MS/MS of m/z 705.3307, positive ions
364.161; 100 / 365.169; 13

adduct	[2M+Na]+
neutral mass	341.1715
formula	C17H22F3N3O
fragments	364.161 C17H22F3N3NaO+
instrument	Bruker timsTOF Pro 2
collision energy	40 eV
ccs	239.7
